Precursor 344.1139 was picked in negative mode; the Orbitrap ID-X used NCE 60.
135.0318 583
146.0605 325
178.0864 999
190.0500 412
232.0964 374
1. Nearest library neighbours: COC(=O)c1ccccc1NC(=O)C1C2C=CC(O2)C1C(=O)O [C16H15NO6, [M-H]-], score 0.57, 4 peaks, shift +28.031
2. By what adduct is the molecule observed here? [M-H]-
3. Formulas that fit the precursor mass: C18H19NO6 (-0.2 ppm), C11H25ClN3O5P (-2.5 ppm), C19H23NOS2 (-2.7 ppm), C11H22ClF2N5OS (+2.9 ppm); 35 CHNOPSFCl formulas within 5 ppm
4. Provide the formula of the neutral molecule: C18H19NO6
5. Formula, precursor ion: C18H18NO6-
